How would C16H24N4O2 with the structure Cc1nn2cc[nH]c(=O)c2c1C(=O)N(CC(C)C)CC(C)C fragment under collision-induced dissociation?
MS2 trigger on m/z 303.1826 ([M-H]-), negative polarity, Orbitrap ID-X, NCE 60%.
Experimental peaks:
41.9981|41 <CNO->; 104.0249|32 <C5H2N3->; 108.0198|55; 108.0323|38; 120.0198|68; 146.0354|89 <C7H4N3O->; 147.0432|61 <C7H5N3O->; 148.0511|50 <C7H6N3O->; 160.0145|100 <C7H2N3O2->; 161.0952|31; 180.1388|48; 231.0880|34 <C11H11N4O2->
